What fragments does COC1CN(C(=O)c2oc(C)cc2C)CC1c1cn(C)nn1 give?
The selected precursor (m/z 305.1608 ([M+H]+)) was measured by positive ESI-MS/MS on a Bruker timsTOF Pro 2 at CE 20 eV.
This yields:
# M/Z	Abundance [%]	ion
305.1621	24	C15H21N4O3+
209.1041	100	C9H13N4O2+
181.0996	4
149.0717	4	C8H9N2O+
138.0919	12	C8H12NO+
126.0924	4	C7H12NO+
123.0447	37	C7H7O2+
110.0972	4	C7H12N+
110.0722	6	C5H8N3+
108.0816	5	C7H10N+
CCS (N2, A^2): 169.7
